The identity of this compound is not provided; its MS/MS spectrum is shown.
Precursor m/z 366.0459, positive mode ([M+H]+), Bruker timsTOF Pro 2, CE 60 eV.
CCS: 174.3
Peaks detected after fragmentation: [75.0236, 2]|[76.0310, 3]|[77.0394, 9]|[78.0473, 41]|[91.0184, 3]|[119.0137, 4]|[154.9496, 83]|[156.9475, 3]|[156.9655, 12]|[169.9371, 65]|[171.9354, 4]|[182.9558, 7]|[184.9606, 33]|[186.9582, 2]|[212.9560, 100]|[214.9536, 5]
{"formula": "C15H16BrN3O3", "smiles": "COc1ccc(C(=O)N2CCCCC2c2ncon2)cc1Br", "name": "1-(3-bromo-4-methoxybenzoyl)-2-(1,2,4-oxadiazol-3-yl)piperidine"}
